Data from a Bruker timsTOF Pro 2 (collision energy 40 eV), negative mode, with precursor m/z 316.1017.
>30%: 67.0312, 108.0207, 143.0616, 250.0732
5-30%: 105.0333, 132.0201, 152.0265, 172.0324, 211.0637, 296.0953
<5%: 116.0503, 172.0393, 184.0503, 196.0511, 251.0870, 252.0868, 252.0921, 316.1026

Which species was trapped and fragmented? [M-H]-
Possible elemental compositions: C15H13F2N5O (+0.5 ppm), C11H24ClNO5S (+8.2 ppm), C11H19ClF3N3O2 (-8.9 ppm); 48 CHNOPSFCl formulas within 10 ppm
What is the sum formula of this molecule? C15H13F2N5O
Parent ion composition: C15H12F2N5O-
What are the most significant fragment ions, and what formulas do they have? 250.0732 C13H8N5O-, 143.0616 C9H7N2-, 108.0207 C4H2N3O-
What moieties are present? amide, benzene ring, pyrazole
Proposed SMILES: n1(CC(F)F)ccc(NC(=O)c2cccc(-n3cccn3)c2)n1
Library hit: N-[1-(2,2-difluoroethyl)-1H-pyrazol-3-yl]-3-(1H-pyrazol-1-yl)benzamide
